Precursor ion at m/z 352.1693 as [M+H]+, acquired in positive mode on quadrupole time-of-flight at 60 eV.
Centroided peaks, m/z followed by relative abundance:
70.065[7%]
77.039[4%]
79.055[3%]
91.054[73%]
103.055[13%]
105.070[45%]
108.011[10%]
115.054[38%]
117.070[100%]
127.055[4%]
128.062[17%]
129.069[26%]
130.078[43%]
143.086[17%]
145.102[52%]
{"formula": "C17H25N3O3S", "smiles": "CS(=O)(=O)N1CC(CNC(=O)NCC2CCCc3ccccc32)C1"}
